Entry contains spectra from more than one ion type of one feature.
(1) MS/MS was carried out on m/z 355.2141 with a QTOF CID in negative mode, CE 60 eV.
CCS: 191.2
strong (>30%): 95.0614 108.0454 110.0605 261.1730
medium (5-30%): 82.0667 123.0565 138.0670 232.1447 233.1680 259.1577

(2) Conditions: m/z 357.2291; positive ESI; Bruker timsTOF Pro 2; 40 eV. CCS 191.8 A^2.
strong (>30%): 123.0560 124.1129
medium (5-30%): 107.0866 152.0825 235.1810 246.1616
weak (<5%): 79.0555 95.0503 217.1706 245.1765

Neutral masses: 356.2214 from 355.2141 as [M-H]-; 356.2218 from 357.2291 as [M+H]+.
What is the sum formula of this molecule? C20H28N4O2. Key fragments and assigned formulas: from the [M-H]- precursor, 261.1730 C14H21N4O-, 232.1447 C13H18N3O-, 110.0605 C6H8NO-, 108.0454 C6H6NO-, 95.0614 C5H7N2-. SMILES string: Cc1[nH]nc(C(=O)N2CC3CCC2C(CNC(=O)C24CC(C2)C4)C3)c1C.
